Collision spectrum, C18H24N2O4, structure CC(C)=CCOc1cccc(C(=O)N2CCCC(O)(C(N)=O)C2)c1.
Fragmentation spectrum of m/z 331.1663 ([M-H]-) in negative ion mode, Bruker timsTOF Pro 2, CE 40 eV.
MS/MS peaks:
mz_values: [218.0828, 200.0721, 175.0274, 216.0665, 245.0931, 150.0562, 227.0838, 202.0868, 228.0670, 93.0349, 92.0265, 148.0404, 136.0402]
intensity_values: [1.000, 0.171, 0.104, 0.092, 0.066, 0.038, 0.032, 0.031, 0.028, 0.024, 0.024, 0.021, 0.021]
ann: ["C12H12NO3-", "C12H10NO2-", null, "C12H10NO3-", "C13H13N2O3-", "C8H8NO2-", "C13H11N2O2-", "C12H12NO2-", "C13H10NO3-", "C6H5O-", "C6H4O-", "C8H6NO2-", "C7H6NO2-"]
Collision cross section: 180.4
